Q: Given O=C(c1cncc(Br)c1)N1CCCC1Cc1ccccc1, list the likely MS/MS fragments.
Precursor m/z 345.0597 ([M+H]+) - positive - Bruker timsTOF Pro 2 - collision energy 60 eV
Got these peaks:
185.955 <0.79> C6H5BrNO+, 157.960 <0.80> C5H5BrN+, 155.945 <0.84> C5H3BrN+, 117.070 <0.80> C9H9+, 91.054 <1.00> C7H7+
